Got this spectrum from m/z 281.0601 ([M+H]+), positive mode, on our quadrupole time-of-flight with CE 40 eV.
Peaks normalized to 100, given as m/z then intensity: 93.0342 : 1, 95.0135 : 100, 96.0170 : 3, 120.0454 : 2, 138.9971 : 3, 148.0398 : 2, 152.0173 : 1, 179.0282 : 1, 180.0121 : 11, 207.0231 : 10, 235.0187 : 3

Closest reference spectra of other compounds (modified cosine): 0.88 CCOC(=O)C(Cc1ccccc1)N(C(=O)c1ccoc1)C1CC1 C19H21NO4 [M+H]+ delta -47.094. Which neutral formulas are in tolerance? C6H11F3N2O7 (+3.5 ppm), C12H12N2O4S (+3.7 ppm), C7H12F4N2O3S (+8.4 ppm); 50 CHNOPSFCl formulas within 10 ppm. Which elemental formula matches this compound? C12H12N2O4S. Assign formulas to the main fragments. 207.0231 C9H7N2O2S+; 95.0135 C5H3O2+. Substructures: ester, amide, furan, thiazole. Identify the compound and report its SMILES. C(C)OC(=O)Cc1csc(NC(=O)c2ccco2)n1.
